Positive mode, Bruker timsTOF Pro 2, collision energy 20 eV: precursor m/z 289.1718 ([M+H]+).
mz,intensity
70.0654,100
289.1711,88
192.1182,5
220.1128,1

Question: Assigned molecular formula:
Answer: C17H21FN2O
Question: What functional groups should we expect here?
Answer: amide, secondary amine, benzene ring, pyrrolidine, aryl fluoride
Question: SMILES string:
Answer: O=C(C1CCCN1)N1CC2(CCCC2)c2c(F)cccc21
